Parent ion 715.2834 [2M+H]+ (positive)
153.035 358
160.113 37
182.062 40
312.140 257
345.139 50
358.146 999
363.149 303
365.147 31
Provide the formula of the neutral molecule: C20H20FNO4. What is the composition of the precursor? C40H41F2N2O8+. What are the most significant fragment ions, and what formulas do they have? 160.113 C11H14N+, 153.035 C8H6FO2+. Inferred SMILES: COc1cccc(C(=O)N2CCC(C(=O)O)(c3ccccc3)CC2)c1F. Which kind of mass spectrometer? Bruker timsTOF Pro 2. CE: stepped 20/40/60 eV. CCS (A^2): 272.4.
